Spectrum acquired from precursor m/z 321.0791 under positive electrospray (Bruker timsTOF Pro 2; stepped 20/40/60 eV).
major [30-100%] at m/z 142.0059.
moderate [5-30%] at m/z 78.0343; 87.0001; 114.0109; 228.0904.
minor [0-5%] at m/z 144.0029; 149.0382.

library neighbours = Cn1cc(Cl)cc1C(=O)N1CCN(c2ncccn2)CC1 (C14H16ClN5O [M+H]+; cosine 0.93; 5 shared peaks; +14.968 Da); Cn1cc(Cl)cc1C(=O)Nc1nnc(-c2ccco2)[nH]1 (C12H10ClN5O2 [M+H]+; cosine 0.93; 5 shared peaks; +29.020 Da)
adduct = [M+H]+
formula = C11H17ClN4O3S
precursor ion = C11H18ClN4O3S+
fragments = 228.0904 C10H15ClN3O+; 142.0059 C6H5ClNO+; 114.0109 C5H5ClN+; 78.0343 C5H4N+
smiles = CNS(=O)(=O)N1CCN(C(=O)c2cc(Cl)cn2C)CC1
